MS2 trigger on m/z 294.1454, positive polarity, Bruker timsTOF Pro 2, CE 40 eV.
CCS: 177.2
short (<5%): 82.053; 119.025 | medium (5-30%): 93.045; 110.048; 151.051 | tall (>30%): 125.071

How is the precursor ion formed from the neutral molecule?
[M+H]+
Empirical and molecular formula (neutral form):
C14H19N3O4
SMILES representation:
COc1cc(NC(=O)NC2CCC(C(=O)O)CC2)ccn1
